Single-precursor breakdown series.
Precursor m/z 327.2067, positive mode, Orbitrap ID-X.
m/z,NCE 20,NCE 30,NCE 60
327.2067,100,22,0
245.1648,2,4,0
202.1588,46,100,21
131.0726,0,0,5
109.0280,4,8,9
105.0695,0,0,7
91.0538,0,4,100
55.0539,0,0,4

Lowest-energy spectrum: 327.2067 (C20H27N2O2+) on top. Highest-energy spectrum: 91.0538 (C7H7+) on top.
1. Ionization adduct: [M+H]+
2. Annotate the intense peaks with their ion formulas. 202.1588 C14H20N+; 91.0538 C7H7+
3. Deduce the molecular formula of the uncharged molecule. C20H26N2O2
4. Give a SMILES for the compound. CCCCCCc1ccc(C(C)=NNC(=O)c2ccoc2C)cc1
